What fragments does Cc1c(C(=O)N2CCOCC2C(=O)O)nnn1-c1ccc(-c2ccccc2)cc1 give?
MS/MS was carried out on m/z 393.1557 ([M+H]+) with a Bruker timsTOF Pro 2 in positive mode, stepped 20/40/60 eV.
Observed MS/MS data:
#m/z, rel_int %, Ion
393.1566, 48, C21H21N4O4+
347.1511, 50, C20H19N4O2+
280.1077, 20, 
262.0982, 22, C16H12N3O+
252.1027, 29, 
236.1074, 11, 
234.0935, 100, 
206.0971, 54, 
205.0887, 13, 
204.0811, 20, 
194.0973, 49, 
191.0742, 16, 
179.0860, 14, 
178.0786, 14, 
165.0706, 23, 
153.0703, 16, C12H9+
CCS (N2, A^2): 199.4
